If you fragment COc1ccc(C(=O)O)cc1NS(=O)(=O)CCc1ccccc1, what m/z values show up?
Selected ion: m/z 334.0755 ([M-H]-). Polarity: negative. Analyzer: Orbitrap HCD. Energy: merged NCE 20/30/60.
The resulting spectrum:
small peaks [up to 5%]: [92.050 [C6H6N-], 136.040 [C7H6NO2-], 230.012 [C8H8NO5S-]]
mid-size peaks [5 to 30%]: [334.075 [C16H16NO5S-]]
big peaks [over 30%]: [107.037 [C6H5NO-], 151.027 [C7H5NO3-], 166.050 [C8H8NO3-]]
